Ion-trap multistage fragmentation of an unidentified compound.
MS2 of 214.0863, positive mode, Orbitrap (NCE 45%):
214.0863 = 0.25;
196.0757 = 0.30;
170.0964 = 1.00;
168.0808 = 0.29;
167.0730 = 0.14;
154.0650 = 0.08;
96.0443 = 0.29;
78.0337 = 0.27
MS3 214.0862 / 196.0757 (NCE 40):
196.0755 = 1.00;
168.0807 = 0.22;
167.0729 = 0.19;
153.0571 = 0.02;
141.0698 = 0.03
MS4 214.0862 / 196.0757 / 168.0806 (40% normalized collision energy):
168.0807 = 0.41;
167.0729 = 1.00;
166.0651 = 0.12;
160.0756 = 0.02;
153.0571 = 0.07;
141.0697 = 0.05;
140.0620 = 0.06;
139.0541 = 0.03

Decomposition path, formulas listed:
C13H12NO2+, minus H2O gives C13H10NO+, minus CO gives C12H10N+
Ionization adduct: [M+H]+. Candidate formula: C13H11NO2. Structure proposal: c1(C)c(C(=O)O)cccc1-c1ccccn1.
